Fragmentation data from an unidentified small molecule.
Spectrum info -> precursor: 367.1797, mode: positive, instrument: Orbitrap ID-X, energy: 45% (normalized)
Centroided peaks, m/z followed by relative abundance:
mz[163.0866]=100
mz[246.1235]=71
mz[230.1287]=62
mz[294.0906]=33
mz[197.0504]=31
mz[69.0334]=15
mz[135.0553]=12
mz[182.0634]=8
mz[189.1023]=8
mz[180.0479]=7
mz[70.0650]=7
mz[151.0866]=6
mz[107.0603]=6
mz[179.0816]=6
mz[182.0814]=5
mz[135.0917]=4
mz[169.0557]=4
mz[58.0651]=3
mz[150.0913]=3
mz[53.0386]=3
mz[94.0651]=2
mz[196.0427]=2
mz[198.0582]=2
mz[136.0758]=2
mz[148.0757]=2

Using [M+H]+, the arithmetic 367.1797 - 1.0073 gives 366.1724 Da for M.
Of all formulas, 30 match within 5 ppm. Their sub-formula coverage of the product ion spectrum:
C17H26N4O3S -0.4 ppm, 100%
C11H27N8O2PS +2.4 ppm, 89%
C10H23FN10O2S +3.8 ppm, 90%
C12H21F3N8O2 -4.2 ppm, 83%
Final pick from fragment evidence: C17H26N4O3S, at -0.4 ppm, RDBE 7.
Fragment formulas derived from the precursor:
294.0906 C13H16N3O3S+, loss of C4H11N
230.1287 C13H16N3O+, loss of C4H11NO2S
197.0504 C9H11NO2S+, loss of C8H16N3O
169.0557 C8H11NOS+, loss of C9H16N3O2
70.0650 C4H8N+, loss of C13H19N3O3S
58.0651 C3H8N+, loss of C14H19N3O3S
Annotation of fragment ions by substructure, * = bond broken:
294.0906 *S(=O)(=O)c1c(-c2nc(C3CC3)no2)c(C)n(CC)c1C
230.1287 *c1c(-c2nc(C3CC3)no2)c(C)n(CC)c1C
70.0650 *NCC(C)C
Pretty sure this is 4-(3-CYCLOPROPYL-1,2,4-OXADIAZOL-5-YL)-1-ETHYL-2,5-DIMETHYL-N-(2-METHYLPROPYL)-1H-PYRROLE-3-SULFONAMIDE, C17H26N4O3S, SMILES CCn1c(C)c(-c2nc(C3CC3)no2)c(S(=O)(=O)NCC(C)C)c1C.
